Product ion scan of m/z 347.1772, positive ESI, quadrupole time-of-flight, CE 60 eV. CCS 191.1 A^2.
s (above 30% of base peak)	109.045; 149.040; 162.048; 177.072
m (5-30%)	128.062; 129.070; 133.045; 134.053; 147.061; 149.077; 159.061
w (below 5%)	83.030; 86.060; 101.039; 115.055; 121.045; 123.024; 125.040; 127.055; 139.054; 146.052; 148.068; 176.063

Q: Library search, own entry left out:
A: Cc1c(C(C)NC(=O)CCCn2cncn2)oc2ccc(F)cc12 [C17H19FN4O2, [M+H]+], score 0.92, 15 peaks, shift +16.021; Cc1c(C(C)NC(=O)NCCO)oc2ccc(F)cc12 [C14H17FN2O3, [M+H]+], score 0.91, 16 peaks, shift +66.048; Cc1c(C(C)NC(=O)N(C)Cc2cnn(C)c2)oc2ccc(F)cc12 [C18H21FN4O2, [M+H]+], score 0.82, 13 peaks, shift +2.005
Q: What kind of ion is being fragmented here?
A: [M+H]+
Q: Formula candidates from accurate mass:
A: C19H23FN2O3 (+1.9 ppm), C16H30ClF3S (-2.8 ppm), C15H27F4O2P (+4.2 ppm), C14H24ClFN6O (+4.4 ppm), C10H27ClN6O5 (-9.3 ppm); 57 CHNOPSFCl formulas within 10 ppm
Q: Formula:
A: C19H23FN2O3
Q: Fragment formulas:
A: 177.072 C11H10FO+, 149.040 C9H6FO+, 109.045 C7H6F+
Q: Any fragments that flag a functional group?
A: 109.045 = fluorobenzyl
Q: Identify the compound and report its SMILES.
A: o1c(C(C)NC(=O)CCCNC(=O)C2CC2)c(C)c2cc(F)ccc12
